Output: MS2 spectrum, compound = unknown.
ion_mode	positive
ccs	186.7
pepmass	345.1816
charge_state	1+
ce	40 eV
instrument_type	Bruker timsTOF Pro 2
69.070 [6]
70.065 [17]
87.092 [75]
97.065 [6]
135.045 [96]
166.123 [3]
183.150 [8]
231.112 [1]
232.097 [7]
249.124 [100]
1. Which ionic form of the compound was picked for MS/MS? [M+H]+
2. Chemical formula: C19H24N2O4
3. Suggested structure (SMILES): O=C(Cc1ccc2c(c1)OCO2)NC1CCN(C(=O)C2CCCC2)C1
